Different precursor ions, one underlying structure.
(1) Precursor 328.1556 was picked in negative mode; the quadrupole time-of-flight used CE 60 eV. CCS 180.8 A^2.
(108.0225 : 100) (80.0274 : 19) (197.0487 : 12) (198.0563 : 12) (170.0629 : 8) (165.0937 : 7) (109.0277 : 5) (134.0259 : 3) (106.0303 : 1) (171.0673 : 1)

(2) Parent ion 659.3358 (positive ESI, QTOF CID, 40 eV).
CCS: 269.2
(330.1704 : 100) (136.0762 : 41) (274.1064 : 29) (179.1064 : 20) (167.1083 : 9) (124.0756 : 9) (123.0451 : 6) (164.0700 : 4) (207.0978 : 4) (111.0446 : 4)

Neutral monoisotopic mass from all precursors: 329.1629 from 328.1556 as [M-H]-, 329.1643 from 659.3358 as [2M+H]+.
{"formula": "C19H23NO4", "fragments": "from the [M-H]- precursor, 165.0937 C10H13O2-; 134.0259 C7H4NO2-; 108.0225 C6H4O2-; 80.0274 C5H4O-", "smiles": "COc1ccc(NC(=O)COc2cccc(OCC(C)C)c2)cc1"}
